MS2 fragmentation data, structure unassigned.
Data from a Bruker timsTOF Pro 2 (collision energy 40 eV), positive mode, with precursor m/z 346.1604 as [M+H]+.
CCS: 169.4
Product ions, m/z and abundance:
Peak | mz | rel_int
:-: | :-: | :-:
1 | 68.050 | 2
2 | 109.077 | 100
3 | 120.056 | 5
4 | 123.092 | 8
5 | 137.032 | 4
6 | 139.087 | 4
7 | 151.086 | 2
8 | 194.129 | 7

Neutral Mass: 345.1525
Formula: C13H18F3N7O
Smiles: C1COCC(c2c(C)n[nH]c2C)N1Cc1nnnn1CC(F)(F)F
